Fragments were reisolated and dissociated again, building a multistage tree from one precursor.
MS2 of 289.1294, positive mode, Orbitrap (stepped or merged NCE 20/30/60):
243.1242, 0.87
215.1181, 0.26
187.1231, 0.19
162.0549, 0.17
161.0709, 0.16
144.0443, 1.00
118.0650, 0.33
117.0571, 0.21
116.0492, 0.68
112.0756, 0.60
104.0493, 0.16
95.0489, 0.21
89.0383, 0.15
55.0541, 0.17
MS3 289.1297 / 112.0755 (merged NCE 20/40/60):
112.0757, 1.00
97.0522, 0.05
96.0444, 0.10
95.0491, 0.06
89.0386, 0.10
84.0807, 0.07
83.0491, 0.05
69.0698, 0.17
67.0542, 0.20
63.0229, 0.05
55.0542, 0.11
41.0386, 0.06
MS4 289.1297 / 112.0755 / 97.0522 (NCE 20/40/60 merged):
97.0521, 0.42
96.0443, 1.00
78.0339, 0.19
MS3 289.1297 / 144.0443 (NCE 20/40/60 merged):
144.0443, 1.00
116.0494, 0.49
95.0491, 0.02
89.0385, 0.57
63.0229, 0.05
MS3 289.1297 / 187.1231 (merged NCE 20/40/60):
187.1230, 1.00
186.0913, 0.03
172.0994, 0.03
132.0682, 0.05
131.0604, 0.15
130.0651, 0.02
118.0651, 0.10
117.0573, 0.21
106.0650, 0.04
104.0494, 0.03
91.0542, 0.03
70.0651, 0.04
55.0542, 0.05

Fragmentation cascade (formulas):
C14H17N4O3+, minus C8H7N3O2 gives C6H10NO+, minus CH3 gives C5H7NO+
- What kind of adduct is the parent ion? [M+H]+
- Provide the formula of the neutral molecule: C14H16N4O3
- In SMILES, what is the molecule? c1(C(=O)NC(C(=O)O)C(C)C)cn(-c2ccccc2)nn1
